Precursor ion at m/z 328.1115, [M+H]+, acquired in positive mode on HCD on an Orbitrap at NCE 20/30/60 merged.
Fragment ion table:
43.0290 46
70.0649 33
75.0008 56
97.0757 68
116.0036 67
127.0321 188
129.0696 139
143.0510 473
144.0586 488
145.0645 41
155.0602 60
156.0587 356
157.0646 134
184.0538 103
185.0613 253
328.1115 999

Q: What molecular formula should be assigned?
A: C17H17N3O2S
Q: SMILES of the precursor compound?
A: c1cc(OCC(=O)Nc2nnc(C(C)C)s2)cc2ccccc12
